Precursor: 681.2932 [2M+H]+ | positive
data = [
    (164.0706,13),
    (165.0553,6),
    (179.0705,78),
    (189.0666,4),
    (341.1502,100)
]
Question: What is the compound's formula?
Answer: C19H20N2O4
Question: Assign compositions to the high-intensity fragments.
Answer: 341.1502 C19H21N2O4+, 189.0666 C10H9N2O2+, 179.0705 C10H11O3+, 165.0553 C9H9O3+, 164.0706 C9H10NO2+
Question: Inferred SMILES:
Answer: COc1ccc(C(=O)Nc2ccc3c(c2)CCNC3=O)c(C)c1OC
Question: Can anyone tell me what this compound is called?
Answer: 3,4-dimethoxy-2-methyl-N-(1-oxo-1,2,3,4-tetrahydroisoquinolin-6-yl)benzamide
Question: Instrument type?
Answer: Bruker timsTOF Pro 2
Question: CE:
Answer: 60 eV
Question: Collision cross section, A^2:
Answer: 258.0
